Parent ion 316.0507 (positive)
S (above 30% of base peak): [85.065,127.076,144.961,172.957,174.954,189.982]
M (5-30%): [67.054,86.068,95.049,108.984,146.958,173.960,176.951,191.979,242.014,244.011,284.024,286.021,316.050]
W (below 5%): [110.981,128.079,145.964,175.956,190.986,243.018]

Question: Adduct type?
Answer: [M+H]+
Question: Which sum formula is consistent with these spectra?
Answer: C14H15Cl2NO3
Question: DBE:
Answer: 7
Question: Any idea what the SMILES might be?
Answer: c1ccc(C(=O)NC(CC(=O)OC)C2CC2)c(Cl)c1Cl
Question: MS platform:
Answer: Bruker timsTOF Pro 2
Question: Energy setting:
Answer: 20/40/60 eV combined
Question: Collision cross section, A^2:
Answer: 166.1
